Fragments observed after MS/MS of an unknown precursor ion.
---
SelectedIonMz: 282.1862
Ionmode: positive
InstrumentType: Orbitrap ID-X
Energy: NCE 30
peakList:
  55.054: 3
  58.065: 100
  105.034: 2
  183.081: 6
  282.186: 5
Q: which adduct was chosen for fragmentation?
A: [M+H]+
Q: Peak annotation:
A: 183.081 C13H11O+; 58.065 C3H8N+; 55.054 C4H7+
Q: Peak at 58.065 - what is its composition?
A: C3H8N+
Q: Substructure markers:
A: 58.065 = dimethyliminium
Q: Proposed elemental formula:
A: C19H23NO
Q: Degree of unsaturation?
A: 9
Q: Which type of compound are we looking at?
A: Benzene and substituted derivatives / Diphenylmethanes
Q: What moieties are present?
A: tertiary amine; benzene ring
Q: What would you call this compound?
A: Blarcamesine
Q: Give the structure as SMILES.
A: CN(C)CC1CCOC1(c1ccccc1)c1ccccc1
